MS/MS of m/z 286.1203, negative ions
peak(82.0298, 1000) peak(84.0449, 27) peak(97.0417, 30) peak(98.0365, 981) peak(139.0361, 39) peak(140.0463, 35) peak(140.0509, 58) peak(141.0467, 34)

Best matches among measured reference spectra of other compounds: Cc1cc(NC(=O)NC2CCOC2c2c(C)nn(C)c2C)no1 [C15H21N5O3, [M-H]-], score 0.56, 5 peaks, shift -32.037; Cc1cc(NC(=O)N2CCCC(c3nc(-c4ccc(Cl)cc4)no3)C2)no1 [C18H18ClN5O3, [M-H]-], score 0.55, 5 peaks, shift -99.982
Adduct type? [M-H]-
Monoisotopic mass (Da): 287.1270
Formula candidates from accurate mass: C8H17N9OS (-0.4 ppm), C15H17N3O3 (+2.0 ppm), C10H18ClN7O (+5.0 ppm), C10H23F2N3S2 (-8.9 ppm), C9H22ClN3O5 (+9.7 ppm); 28 CHNOPSFCl formulas within 10 ppm
Which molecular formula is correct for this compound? C15H17N3O3
Loss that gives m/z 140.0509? C5H10N2O3
Translate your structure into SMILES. Cc1cc(NC(=O)NC2(CO)Cc3ccccc3C2)no1
What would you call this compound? 1-[2-(hydroxymethyl)-2,3-dihydro-1H-inden-2-yl]-3-(5-methyl-1,2-oxazol-3-yl)urea
Instrument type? Bruker timsTOF Pro 2
Energy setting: 60 eV
Collision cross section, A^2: 170.2
